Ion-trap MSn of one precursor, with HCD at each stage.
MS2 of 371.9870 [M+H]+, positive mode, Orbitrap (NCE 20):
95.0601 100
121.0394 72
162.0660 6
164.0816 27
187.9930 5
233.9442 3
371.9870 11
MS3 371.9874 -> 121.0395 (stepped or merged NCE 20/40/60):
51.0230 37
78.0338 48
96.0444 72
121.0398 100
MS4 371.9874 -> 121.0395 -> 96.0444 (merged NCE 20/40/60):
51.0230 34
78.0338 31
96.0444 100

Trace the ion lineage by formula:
C13H11ClN3O4S2+ -(C7H6ClNO3S2)-> C6H5N2O+
- Formula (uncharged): C13H10ClN3O4S2
- Can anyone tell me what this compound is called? Lornoxicam
- Elucidated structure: CN1C(C(=O)Nc2ccccn2)=C(O)c2sc(Cl)cc2S1(=O)=O
